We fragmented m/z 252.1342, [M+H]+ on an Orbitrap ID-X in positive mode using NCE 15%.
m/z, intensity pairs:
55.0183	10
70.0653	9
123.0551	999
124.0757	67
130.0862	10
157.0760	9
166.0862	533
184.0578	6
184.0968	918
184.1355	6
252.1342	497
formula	C12H17N3O3
smiles	O=C(O)CC1CCCN1C(=O)CCn1cccn1
